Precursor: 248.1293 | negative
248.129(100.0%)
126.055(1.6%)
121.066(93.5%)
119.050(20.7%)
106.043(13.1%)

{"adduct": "[M-H]-", "candidate_formulas": "C14H19NO3 (+0.3 ppm), C9H20ClN5O (+3.8 ppm), C12H16FN5 (-9.6 ppm); 8 CHNOPSFCl formulas within 10 ppm", "formula": "C14H19NO3", "fragments": "121.066 C8H9O-, 119.050 C8H7O-, 106.043 C7H6O-", "smiles": "c1ccc(C(C)C(=O)NC2CCC(O)C2)cc1O", "instrument": "Bruker timsTOF Pro 2", "collision_energy": "20/40/60 eV combined", "ccs": "155.0"}
